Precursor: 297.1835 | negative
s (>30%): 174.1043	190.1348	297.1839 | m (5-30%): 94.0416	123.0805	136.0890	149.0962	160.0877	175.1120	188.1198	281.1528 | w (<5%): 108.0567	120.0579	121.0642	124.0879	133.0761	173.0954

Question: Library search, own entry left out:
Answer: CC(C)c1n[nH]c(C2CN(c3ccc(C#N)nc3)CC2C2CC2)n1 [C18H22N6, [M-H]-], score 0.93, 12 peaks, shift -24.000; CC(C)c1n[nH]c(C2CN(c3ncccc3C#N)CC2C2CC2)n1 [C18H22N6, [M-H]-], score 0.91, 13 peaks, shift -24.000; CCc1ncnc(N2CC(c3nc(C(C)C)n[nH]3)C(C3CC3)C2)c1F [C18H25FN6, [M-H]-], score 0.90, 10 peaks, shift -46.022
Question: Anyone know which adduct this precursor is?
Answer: [M-H]-
Question: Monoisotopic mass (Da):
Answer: 298.1906
Question: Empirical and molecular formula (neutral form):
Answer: C16H22N6
Question: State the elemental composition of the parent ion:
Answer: C16H21N6-
Question: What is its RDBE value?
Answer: 9
Question: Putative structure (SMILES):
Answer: CC(C)c1n[nH]c(C2CN(c3cnccn3)CC2C2CC2)n1
Question: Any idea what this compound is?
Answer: 2-[(3R,4R)-3-cyclopropyl-4-[3-(propan-2-yl)-1H-1,2,4-triazol-5-yl]pyrrolidin-1-yl]pyrazine
Question: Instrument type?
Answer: Bruker timsTOF Pro 2
Question: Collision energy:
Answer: 40 eV
Question: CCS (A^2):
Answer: 190.0
